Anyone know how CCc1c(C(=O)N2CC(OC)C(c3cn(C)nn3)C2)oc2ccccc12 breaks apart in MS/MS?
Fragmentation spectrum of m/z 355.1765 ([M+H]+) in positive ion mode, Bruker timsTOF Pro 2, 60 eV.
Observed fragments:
- +++ (above 30% of base peak): 173.0606 [C11H9O2+]	145.0658 [C10H9O+]	128.0625 [C10H8+]	127.0552 [C10H7+]	117.0708 [C9H9+]	115.0551 [C9H7+]	91.0550 [C7H7+]
- ++ (5-30%): 94.0657 [C6H8N+]
CCS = 185.2
